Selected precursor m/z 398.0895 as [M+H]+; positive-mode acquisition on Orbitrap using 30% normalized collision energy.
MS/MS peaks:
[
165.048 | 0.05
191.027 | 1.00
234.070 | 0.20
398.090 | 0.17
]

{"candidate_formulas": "C16H14F3N5O2S (+0.5 ppm), C12H18Cl2FN7O3 (-2.5 ppm), C13H21ClN3O7P (+4.2 ppm), C12H22F3NO6S2 (-4.6 ppm), C11H25Cl2N3O6S (-4.8 ppm); 90 CHNOPSFCl formulas within 5 ppm", "formula": "C16H14F3N5O2S", "precursor_ion": "C16H15F3N5O2S+", "fragments": "234.070 C11H12N3OS+, 191.027 C9H7N2OS+, 165.048 C8H9N2S+", "smiles": "Cn1nc(-c2cccs2)cc1C(=O)NCCn1nc(C(F)(F)F)ccc1=O"}
